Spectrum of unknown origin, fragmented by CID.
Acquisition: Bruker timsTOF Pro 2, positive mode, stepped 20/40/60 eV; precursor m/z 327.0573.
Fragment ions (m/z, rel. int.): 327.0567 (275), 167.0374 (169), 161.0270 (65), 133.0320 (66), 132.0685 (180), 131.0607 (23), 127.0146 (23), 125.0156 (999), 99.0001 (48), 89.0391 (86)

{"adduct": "[M+H]+", "formula": "C14H15ClN2O3S", "name": "3-({3-[(2-chlorophenyl)methyl]-1,2,4-oxadiazol-5-yl}methyl)-1lambda6-thiolane-1,1-dione", "smiles": "O=S1(=O)CCC(Cc2nc(Cc3ccccc3Cl)no2)C1"}
